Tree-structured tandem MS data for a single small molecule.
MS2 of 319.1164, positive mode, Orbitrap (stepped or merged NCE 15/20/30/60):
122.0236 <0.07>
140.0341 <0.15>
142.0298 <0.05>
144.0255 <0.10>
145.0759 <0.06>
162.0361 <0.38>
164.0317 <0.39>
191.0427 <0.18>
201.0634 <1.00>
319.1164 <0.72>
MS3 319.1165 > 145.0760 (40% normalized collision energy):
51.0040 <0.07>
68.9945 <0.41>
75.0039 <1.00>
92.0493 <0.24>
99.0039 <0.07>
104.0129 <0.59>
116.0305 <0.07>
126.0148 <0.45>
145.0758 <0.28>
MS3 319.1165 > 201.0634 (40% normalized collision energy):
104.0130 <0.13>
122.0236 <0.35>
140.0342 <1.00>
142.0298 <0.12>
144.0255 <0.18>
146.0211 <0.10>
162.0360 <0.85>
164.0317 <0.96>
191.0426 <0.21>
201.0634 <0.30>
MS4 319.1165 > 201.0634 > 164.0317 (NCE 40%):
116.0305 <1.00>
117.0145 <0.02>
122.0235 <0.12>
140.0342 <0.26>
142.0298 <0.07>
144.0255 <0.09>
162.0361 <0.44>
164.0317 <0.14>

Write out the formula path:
C16H14F3N4+ -(C7H5F3N2)-> C9H9N2+
C16H14F3N4+ -(C7H6N2)-> C9H8F3N2+ -(FH4N)-> C9H4F2N+
adduct	[M+H]+
formula	C16H13F3N4
smiles	FC(F)(F)c1cccc(N2CC(n3cnc4ccccc43)C2)n1
